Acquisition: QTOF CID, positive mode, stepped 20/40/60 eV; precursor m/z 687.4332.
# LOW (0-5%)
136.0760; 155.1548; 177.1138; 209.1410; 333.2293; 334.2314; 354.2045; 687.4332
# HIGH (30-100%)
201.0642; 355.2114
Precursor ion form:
[2M+Na]+
Chemical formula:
C18H28N4O2
Formula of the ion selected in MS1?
C36H56N8NaO4+
Fragment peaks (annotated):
355.2114 C18H28N4NaO2+; 201.0642 C9H10N2NaO2+
Equivalents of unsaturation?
7
Substructures:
tertiary amine; urea; pyridine
2D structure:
Cc1ccc(CNC(=O)N2CCN(C3CC3)CC(C)C2)c(=O)n1C
